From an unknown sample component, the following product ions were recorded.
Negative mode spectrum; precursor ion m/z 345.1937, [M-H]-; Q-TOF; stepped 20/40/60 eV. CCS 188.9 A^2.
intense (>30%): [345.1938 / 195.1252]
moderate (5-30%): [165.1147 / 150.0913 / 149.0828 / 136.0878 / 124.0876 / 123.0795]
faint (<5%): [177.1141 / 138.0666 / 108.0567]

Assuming [M-H]-, subtracting the adduct gives 345.1937 + 1.0073 = 346.2010 Da for the neutral.
Formula: C18H26N4O3, +1.4 ppm, RDBE 8 (one of 28 candidates at 10 ppm).
Fragment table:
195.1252 C9H15N4O-, loss of C9H10O2
165.1147 C8H13N4-, loss of C10H12O3
150.0913 C9H12NO-, loss of C9H13N3O2
149.0828 C7H9N4-, loss of C11H16O3
138.0666 C6H8N3O-, loss of C12H17NO2
136.0878 C7H10N3-, loss of C11H15NO3
124.0876 C6H10N3-, loss of C12H15NO3
Answer: C18H26N4O3, C(=O)(C(C)c1cc(C)oc1C)N1CCOC(c2nc(C(C)C)n[nH]2)C1
